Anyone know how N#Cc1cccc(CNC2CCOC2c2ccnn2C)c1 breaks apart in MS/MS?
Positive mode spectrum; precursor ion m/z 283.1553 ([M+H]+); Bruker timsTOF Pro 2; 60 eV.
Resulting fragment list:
116.050 (66, C8H6N+), 113.072 (13, C5H9N2O+), 111.056 (3, C5H7N2O+), 109.076 (2, C6H9N2+), 95.061 (100, C5H7N2+), 89.039 (27, C7H5+), 83.061 (52, C4H7N2+)
